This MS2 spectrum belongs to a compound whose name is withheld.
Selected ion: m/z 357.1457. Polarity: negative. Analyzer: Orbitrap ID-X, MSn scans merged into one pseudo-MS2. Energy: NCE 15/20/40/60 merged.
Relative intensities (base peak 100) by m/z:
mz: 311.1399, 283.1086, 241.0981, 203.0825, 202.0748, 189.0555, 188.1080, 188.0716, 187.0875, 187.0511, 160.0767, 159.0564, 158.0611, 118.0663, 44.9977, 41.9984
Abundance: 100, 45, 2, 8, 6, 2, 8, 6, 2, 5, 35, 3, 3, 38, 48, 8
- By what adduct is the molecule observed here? [M+HCOO]-
- Neutral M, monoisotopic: 312.1474
- Proposed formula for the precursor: C19H21N2O5-
- Annotate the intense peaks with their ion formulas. 311.1399 C18H19N2O3-, 283.1086 C16H15N2O3-, 203.0825 C11H11N2O2-, 202.0748 C11H10N2O2-, 188.1080 C12H14NO-, 160.0767 C10H10NO-, 118.0663 C8H8N-, 41.9984 CNO-
- Any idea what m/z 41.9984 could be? CNO-
- What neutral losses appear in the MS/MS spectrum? CH2O2 (formic acid from the adduct) to 311.1399
- Are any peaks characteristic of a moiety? 41.9984 = cyanate
- What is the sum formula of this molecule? C18H20N2O3
- rdbe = 10
- Which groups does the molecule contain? amide, benzene ring, furan
- Annotated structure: CC(=O)Nc1ccc(C2(C(=O)NCc3ccco3)CCC2)cc1
- Best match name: 1-(4-ACETAMIDOPHENYL)-N-[(FURAN-2-YL)METHYL]CYCLOBUTANE-1-CARBOXAMIDE
